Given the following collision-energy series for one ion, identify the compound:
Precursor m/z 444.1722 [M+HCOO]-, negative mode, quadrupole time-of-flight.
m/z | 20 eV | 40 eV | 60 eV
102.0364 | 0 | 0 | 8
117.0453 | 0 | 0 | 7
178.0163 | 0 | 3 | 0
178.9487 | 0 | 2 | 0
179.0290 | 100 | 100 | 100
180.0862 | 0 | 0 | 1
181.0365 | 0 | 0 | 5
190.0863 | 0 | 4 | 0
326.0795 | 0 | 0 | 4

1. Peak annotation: 179.0290 C8H7N2OS-
2. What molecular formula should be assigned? C20H25N5O2S
3. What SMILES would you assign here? Cc1cc(C2CCCN(C(=O)CCn3cnc4sc(C)c(C)c4c3=O)C2)n[nH]1
